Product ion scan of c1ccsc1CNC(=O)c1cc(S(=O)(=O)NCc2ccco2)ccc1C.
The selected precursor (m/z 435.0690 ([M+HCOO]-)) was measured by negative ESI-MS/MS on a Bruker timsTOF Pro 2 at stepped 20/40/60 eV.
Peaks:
m/z:
64.971, 82.998, 160.007, 170.029, 230.064, 250.054, 294.027, 389.064
Intensity:
0.03, 0.04, 0.24, 0.06, 0.05, 0.06, 0.20, 1.00
annotation:
HO2S-, -, C5H6NO3S-, C7H8NO2S-, C13H12NOS-, C12H12NO3S-, C13H12NO3S2-, C18H17N2O4S2-
Collision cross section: 194.4
